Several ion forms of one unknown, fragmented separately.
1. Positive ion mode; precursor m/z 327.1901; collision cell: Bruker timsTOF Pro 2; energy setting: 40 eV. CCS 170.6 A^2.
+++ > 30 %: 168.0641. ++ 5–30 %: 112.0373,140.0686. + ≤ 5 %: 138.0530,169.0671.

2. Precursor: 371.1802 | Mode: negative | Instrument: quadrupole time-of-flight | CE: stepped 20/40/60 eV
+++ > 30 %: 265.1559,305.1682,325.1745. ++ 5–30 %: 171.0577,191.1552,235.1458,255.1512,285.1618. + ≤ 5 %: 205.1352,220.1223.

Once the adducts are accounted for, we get 326.1828 from 327.1901 as [M+H]+, 326.1820 from 371.1802 as [M+HCOO]-.
Give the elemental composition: C14H25F3N2O3. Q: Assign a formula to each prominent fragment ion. from the [M+HCOO]- precursor, 325.1745 C14H24F3N2O3-; 305.1682 C14H23F2N2O3-; 285.1618 C14H22FN2O3-; 265.1559 C14H21N2O3-; 191.1552 C12H19N2-. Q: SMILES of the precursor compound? CC(C)(C)CC(CO)NC(=O)C1COCCN1CC(F)(F)F. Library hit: N-(1-hydroxy-4,4-dimethylpentan-2-yl)-4-(2,2,2-trifluoroethyl)morpholine-3-carboxamide.
